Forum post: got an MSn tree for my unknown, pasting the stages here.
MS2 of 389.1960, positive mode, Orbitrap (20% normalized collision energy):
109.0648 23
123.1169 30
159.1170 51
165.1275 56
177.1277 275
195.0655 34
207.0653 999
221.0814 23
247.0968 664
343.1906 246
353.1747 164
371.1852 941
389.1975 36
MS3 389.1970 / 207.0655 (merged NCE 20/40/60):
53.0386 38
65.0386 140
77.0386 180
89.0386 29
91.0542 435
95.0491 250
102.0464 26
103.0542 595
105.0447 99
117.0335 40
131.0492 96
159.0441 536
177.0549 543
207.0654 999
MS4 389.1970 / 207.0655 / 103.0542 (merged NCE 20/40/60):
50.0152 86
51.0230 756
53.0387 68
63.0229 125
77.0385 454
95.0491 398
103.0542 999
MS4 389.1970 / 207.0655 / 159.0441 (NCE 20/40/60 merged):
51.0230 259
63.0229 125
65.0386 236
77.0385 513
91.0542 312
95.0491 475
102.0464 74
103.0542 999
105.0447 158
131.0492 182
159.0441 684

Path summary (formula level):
C22H29O6+, minus C11H18O2 gives C11H11O4+, minus C3H4O4 gives C8H7+
C22H29O6+, minus C11H18O2 gives C11H11O4+, minus CH4O2 gives C10H7O2+
{"adduct": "[M+H]+", "formula": "C22H28O6", "name": "Mycophenolic acid IV", "smiles": "COc1c(C)c2c(c(O)c1CC=C(C)CCC=C(C)CCC(=O)O)C(=O)OC2"}
